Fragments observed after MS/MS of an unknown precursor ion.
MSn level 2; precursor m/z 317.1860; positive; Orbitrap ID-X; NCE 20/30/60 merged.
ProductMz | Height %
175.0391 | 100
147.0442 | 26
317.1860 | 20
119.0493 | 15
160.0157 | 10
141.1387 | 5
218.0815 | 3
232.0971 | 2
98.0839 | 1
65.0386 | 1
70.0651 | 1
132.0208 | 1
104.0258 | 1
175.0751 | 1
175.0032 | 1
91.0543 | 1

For [M+H]+ the neutral molecule weighs 317.1860 - 1.0073 = 316.1787.
Within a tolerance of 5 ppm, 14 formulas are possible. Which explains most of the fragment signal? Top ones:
C18H24N2O3 +0.1 ppm, 99%
C16H26F2N2S +0.8 ppm, 74%
C10H26ClFN6O2 -0.8 ppm, 69%
Annotation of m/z 147.0442 as C9H7O2+ requires C18H24N2O3; C16H26F2N2S cannot supply it.
The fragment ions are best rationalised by C18H24N2O3 (delta +0.1 ppm, RDBE 8).
Consistent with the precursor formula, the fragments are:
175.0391 C10H7O3+, loss of C8H18N2
160.0157 C9H4O3+, loss of C9H21N2
147.0442 C9H7O2+, loss of C9H18N2O
141.1387 C8H17N2+, loss of C10H8O3
119.0493 C8H7O+, loss of C10H18N2O2
Interpreted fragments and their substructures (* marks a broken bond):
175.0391 *C(=O)c1coc2ccc(OC)cc12
160.0157 *Oc1ccc2occ(C(*)=O)c2c1
147.0442 *c1coc2ccc(OC)cc12
141.1387 *N1CCN(C)CC1C(C)C
Compound: COc1ccc2occ(C(=O)N3CCN(C)CC3C(C)C)c2c1; Formula: C18H24N2O3
WARNING: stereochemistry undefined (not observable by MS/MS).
